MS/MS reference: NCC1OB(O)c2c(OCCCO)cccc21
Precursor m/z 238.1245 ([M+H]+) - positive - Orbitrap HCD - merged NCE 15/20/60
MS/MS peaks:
DOMINANT (above 30% of base peak): 202.104 [C11H13BNO2+] | INTERMEDIATE (5-30%): 91.054 [C7H7+],118.065 [C8H8N+],162.072 [C8H9BNO2+],174.072 [C9H9BNO2+],194.118 [C11H16NO2+],220.115 [C11H15BNO3+] | MINOR (below 5%): 238.125 [C11H17BNO4+]
